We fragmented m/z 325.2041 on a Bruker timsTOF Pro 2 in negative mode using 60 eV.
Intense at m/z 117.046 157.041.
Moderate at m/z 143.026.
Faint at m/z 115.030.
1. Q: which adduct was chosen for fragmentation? [M-H]-
2. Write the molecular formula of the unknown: C19H26N4O
3. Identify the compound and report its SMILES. N#Cc1cccc(NC(=O)CCN2CCC(N3CCCC3)CC2)c1
4. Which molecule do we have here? N-(3-cyanophenyl)-3-[4-(pyrrolidin-1-yl)piperidin-1-yl]propanamide
